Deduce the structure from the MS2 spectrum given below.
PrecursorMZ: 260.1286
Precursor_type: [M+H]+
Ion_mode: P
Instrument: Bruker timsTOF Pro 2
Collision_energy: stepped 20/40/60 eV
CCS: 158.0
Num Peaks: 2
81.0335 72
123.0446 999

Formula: C15H17NO3
Smiles: c1(C)cc(C(=O)Nc2ccccc2OCC)c(C)o1
